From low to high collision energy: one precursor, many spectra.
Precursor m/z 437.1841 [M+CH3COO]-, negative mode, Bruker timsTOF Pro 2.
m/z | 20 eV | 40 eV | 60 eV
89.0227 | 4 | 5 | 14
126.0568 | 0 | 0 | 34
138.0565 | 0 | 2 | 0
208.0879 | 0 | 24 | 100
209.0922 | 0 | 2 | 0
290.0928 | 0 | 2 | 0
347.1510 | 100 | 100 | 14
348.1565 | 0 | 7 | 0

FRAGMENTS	347.1510 C20H19N4O2-
FORMULA	C21H22N4O3
SMILES	CCOc1ccc2c(c1)C(NC(=O)c1cn(-c3cccc(C)c3)nn1)CCO2
NAME	N-(6-ethoxy-3,4-dihydro-2H-1-benzopyran-4-yl)-1-(3-methylphenyl)-1H-1,2,3-triazole-4-carboxamide
